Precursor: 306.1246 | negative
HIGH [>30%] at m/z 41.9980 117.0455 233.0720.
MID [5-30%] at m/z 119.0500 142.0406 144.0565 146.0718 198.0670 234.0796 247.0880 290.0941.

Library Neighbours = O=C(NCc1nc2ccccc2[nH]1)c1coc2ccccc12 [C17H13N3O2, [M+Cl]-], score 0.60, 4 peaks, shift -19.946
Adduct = [M-H]-
Candidate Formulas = C18H17N3O2 (-0.7 ppm), C15H21ClF3N (+1.3 ppm), C13H20F3N3S (-3.7 ppm), C11H14FN9O (+4.4 ppm), C15H18FN3O3 (-4.4 ppm); 16 CHNOPSFCl formulas within 5 ppm
Formula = C18H17N3O2
Fragments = 247.0880 C16H11N2O-; 233.0720 C15H9N2O-; 144.0565 C8H6N3-; 117.0455 C7H5N2-; 41.9980 CNO-
Diagnostic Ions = 41.9980 = cyanate
Class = Benzodiazepines
Groups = lactam; methoxy; aniline nitrogen; benzene ring
Smiles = c1(C2Nc3ccccc3NC3=C2C(=O)NC3)ccc(OC)cc1
Instrument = Orbitrap ID-X
Collision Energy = NCE 60%
